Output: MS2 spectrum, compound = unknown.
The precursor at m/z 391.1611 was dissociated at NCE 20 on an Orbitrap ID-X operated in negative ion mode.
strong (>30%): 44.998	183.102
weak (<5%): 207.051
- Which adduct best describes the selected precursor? [M+HCOO]-
- Candidate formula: C16H26O8
- What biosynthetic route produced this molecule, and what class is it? Terpenoids / Monoterpenoids / Acyclic monoterpenoids
- Putative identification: [(2S,3R,4S,5S,6R)-3,4,5-trihydroxy-6-(hydroxymethyl)oxan-2-yl] (2E,6E)-8-hydroxy-2,6-dimethylocta-2,6-dienoate
- Structure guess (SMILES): CC(=CCO)CCC=C(C)C(=O)OC1OC(CO)C(O)C(O)C1O
- It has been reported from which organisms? Radermachera sinica, Penstemon virens
